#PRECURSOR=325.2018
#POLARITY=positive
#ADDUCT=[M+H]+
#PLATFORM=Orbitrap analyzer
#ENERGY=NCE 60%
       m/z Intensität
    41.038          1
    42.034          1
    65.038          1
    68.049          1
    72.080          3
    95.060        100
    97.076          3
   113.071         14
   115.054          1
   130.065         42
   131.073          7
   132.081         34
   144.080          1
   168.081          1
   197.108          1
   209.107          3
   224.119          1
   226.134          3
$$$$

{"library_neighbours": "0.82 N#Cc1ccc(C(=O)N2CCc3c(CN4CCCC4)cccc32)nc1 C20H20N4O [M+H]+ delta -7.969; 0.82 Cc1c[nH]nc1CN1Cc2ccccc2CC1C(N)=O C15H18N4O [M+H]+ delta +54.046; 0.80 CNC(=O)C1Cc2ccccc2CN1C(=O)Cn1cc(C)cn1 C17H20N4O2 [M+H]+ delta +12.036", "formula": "C19H24N4O", "smiles": "c1cccc2c1CC(C(=O)N1CCCC1)N(Cc1cc(C)[nH]n1)C2"}
